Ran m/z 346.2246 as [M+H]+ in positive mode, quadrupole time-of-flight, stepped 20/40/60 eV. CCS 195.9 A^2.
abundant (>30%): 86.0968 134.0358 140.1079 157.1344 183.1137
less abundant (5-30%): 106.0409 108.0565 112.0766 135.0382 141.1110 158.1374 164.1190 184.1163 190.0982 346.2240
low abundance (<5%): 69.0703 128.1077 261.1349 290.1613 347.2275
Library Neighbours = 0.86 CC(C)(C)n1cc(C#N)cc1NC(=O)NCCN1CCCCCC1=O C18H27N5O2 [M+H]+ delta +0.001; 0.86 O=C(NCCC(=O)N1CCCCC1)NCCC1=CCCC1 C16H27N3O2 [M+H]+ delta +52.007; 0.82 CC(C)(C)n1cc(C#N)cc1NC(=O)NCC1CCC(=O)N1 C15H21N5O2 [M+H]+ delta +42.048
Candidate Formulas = C16H32N3O3P (-2.3 ppm), C18H27N5O2 (+2.5 ppm), C16H26F3N5 (+9.5 ppm); 18 CHNOPSFCl formulas within 10 ppm
Formula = C18H27N5O2
Fragments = 183.1137 C9H15N2O2+, 157.1344 C8H17N2O+, 140.1079 C8H14NO+, 134.0358 C6H4N3O+, 86.0968 C5H12N+
Rdbe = 8
Smiles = CC(C)(C)n1cc(C#N)cc1NC(=O)NCCC(=O)N1CCCCC1
